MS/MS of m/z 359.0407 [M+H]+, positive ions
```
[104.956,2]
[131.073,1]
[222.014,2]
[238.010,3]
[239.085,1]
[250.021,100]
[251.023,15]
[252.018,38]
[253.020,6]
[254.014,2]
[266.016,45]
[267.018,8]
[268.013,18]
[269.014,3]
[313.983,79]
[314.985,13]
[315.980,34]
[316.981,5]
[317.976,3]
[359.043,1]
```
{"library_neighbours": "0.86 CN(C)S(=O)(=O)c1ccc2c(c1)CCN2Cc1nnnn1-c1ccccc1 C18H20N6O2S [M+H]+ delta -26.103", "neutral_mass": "358.0325", "formula": "C13H15ClN4O2S2", "fragments": "313.983 C11H9ClN3O2S2+, 250.021 C11H9ClN3S+", "groups": "aniline nitrogen, sulfonamide, benzene ring, aryl chloride", "smiles": "CN(C)S(=O)(=O)c1ccc2c(c1)CCN2Cc1nnsc1Cl", "instrument": "Bruker timsTOF Pro 2", "collision_energy": "20 eV", "ccs": "179.6"}
